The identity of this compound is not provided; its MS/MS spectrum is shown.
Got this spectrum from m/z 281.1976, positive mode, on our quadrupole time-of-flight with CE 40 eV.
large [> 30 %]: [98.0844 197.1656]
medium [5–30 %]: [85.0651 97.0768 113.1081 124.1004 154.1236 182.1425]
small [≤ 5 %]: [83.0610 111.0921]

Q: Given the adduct [M+H]+, what is the neutral mass? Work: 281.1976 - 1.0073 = 280.1903 Da.
Accurate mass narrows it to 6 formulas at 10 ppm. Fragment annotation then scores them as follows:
C14H24N4O2 +1.4 ppm, 100%
C11H25FN4O3 -2.7 ppm, 55%
C9H25ClN8 +4.5 ppm, 53%
C12H29N2O3P -4.5 ppm, 55%
Fragment-based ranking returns C14H24N4O2; error = +1.4 ppm, RDBE = 5.
Product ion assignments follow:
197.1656 C11H21N2O+, loss of C3H4N2O
182.1425 C10H18N2O+, loss of C4H7N2O
154.1236 C9H16NO+, loss of C5H9N3O
124.1004 C7H12N2+, loss of C7H13N2O2
113.1081 C6H13N2+, loss of C8H12N2O2
98.0844 C5H10N2+, loss of C9H15N2O2
97.0768 C5H9N2+, loss of C9H16N2O2
85.0651 C5H9O+, loss of C9H16N4O
83.0610 C4H7N2+, loss of C10H18N2O2
Fragment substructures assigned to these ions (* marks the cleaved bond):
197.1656 *C1CN(CC2CCCCO2)CCN1C
182.1425 *C1CN(CC2CCCCO2)CCN1*
154.1236 *CCN(C*)CC1CCCCO1
113.1081 *CN1CCN(C)C(*)C1
Taken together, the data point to Cc1noc(C2CN(CC3CCCCO3)CCN2C)n1 (C14H24N4O2).
